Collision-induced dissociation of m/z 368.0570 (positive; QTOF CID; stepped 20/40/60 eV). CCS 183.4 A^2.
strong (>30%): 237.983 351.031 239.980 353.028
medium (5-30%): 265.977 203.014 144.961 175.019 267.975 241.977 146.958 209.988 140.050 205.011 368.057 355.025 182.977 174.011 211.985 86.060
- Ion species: [M+H]+
- Neutral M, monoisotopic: 367.0490
- Identify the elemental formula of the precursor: C16H16Cl2N3O3+
- Identify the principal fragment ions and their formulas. 351.031 C16H13Cl2N2O3+, 265.977 C12H6Cl2NO2+, 237.983 C11H6Cl2NO+, 209.988 C10H6Cl2N+, 174.011 C10H5ClN+, 144.961 C6H3Cl2+, 86.060 C4H8NO+
- Label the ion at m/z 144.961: C6H3Cl2+
- Losses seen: H3N (ammonia) to 351.031
- Formula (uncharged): C16H15Cl2N3O3
- What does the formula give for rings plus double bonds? 10
- Structural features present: amide; benzene ring; pyridine; aryl chloride
- Enter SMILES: NC(=O)CCCNC(=O)c1cccc(Oc2ccc(Cl)c(Cl)c2)n1
